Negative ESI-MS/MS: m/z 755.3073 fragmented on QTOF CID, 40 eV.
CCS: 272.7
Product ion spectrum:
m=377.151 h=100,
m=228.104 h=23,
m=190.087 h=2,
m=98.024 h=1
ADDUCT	[2M-H]-
FORMULA	C22H22N2O4
NAME	(3S,4R)-1-(5-oxo-1-phenylpyrrolidine-3-carbonyl)-4-phenylpyrrolidine-3-carboxylic acid
SMILES	O=C(O)C1CN(C(=O)C2CC(=O)N(c3ccccc3)C2)CC1c1ccccc1
